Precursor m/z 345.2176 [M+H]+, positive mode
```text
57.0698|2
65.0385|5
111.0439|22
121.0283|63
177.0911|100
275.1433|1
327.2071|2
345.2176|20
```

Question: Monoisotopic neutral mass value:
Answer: 344.2100
Question: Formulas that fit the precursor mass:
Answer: C11H30FN6O3P (+0.6 ppm), C20H28N2O3 (+1.0 ppm), C18H30F2N2S (+1.6 ppm), C17H32ClF3O (+2.7 ppm), C15H28F4N2O2 (+4.7 ppm); 16 CHNOPSFCl formulas within 5 ppm
Question: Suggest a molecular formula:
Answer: C20H28N2O3
Question: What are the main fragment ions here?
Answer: 177.0911 C11H13O2+; 121.0283 C7H5O2+; 65.0385 C5H5+
Question: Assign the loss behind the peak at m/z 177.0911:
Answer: C9H16N2O
Question: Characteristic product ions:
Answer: 57.0698 = butyl cation
Question: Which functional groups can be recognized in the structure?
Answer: amide; lactam; benzene ring; piperidine
Question: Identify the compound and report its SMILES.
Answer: CC(C)COc1cccc(C(=O)N2CCCCC2C2CNC(=O)C2)c1
Question: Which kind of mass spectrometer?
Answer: Orbitrap ID-X
Question: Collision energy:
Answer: NCE 15/20/30/60 merged
